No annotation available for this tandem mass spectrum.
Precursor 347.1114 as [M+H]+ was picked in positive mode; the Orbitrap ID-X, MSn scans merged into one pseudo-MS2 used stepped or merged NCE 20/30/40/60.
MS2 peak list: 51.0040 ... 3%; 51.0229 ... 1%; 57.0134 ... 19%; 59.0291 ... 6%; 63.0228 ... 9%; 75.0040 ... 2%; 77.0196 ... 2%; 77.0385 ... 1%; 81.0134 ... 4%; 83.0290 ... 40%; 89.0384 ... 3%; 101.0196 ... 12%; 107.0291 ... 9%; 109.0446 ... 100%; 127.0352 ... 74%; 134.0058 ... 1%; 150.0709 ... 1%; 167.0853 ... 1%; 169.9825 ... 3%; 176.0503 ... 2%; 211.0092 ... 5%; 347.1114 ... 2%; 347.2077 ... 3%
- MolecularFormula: C17H13F3N4O
- Annotated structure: O=C(NCc1ccc(F)cc1F)c1cn(Cc2ccc(F)cc2)nn1
